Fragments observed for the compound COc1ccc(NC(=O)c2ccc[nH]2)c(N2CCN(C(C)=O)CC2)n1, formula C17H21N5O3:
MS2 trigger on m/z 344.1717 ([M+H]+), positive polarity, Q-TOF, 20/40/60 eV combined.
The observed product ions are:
mid-size peaks, 5-30%: 277.130 [C13H17N4O3+] / 192.078 [C9H10N3O2+] / 166.098 [C8H12N3O+] / 151.075 | big peaks, above 30% of base peak: 344.173 [C17H22N5O3+] / 251.151 [C12H19N4O2+] / 209.141 [C10H17N4O+] / 94.030 [C5H4NO+]
